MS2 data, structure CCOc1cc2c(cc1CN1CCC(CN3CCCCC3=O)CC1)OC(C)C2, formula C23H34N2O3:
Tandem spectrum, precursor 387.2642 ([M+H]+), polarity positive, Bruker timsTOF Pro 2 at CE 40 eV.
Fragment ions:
91.055 <46> C7H7+
119.050 <38> C8H7O+
119.086 <37> C9H11+
121.065 <61> C8H9O+
135.081 <50> C9H11O+
145.102 <57> C11H13+
147.081 <399> C10H11O+
149.060 <105> C9H9O2+
149.096 <50> C10H13O+
163.076 <169> C10H11O2+
163.112 <209> C11H15O+
173.097 <35> C12H13O+
191.107 <1000> C12H15O2+
Collision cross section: 199.0
